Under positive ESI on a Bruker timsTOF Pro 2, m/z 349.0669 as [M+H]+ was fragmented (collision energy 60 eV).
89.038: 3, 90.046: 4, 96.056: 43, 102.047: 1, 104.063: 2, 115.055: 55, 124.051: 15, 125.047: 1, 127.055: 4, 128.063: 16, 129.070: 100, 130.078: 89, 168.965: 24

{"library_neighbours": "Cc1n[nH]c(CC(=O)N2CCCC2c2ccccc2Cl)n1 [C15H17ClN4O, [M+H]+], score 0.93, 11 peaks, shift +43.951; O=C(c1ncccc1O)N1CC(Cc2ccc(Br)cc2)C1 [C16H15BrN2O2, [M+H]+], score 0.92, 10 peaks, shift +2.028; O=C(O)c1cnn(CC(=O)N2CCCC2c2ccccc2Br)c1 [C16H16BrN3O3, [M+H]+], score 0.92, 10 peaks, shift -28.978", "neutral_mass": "348.0586", "formula": "C15H17BrN4O", "smiles": "Cc1n[nH]c(CC(=O)N2CC(Cc3ccc(Br)cc3)C2)n1"}
